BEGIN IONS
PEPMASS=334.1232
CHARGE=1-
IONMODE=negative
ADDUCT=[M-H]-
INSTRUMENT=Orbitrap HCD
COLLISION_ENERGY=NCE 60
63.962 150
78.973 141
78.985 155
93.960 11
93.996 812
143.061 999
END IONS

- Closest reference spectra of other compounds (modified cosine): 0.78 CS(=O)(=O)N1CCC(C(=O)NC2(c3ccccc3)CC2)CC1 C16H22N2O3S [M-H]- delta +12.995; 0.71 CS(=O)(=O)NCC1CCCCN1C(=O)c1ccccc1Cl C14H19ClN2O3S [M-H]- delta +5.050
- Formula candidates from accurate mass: C10H20F3N3O6 (+0.2 ppm), C16H21N3O3S (+0.3 ppm), C24H17NO (-1.6 ppm), C11H24F3N3OS2 (-2.4 ppm), C9H18FN9O2S (+4.9 ppm); 31 CHNOPSFCl formulas within 5 ppm
- Which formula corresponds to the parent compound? C16H21N3O3S
- How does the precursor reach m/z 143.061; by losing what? C7H13NO3S
- Structure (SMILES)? c1cccc(-c2nccn2CC2CC(O)C(NS(C)(=O)=O)C2)c1
